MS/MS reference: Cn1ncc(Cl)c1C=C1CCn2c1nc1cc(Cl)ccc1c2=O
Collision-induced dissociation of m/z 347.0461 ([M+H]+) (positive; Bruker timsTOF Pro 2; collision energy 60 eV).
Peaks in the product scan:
INTENSE [above 30% of base peak]:
129.0217	218.0242	217.0170 [C11H6ClN2O+]	255.0321	231.0319 [C12H8ClN2O+]	268.0370	243.0316	205.0756	239.0375	282.0451 [C15H9ClN3O+]	311.0690 [C16H12ClN4O+]	267.0329	269.0383	295.0384 [C15H8ClN4O+]	281.0457	284.0590
CCS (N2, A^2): 180.8
